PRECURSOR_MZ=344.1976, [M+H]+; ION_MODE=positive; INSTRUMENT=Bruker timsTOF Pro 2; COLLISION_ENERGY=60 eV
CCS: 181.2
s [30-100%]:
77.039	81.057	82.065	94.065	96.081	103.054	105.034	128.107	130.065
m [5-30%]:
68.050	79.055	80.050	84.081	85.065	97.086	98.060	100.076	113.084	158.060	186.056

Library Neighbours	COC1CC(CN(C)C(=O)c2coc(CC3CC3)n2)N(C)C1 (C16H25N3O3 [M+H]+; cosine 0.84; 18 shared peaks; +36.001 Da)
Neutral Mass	343.1896
Formula	C19H25N3O3
Fragments	130.065 C9H8N+; 128.107 C7H14NO+; 96.081 C6H10N+; 94.065 C6H8N+; 81.057 C5H7N+
Groups	amide, methoxy, tertiary amine, benzene ring, pyrrolidine
Smiles	COC1CC(CN(C)C(=O)c2nc(C)oc2-c2ccccc2)N(C)C1
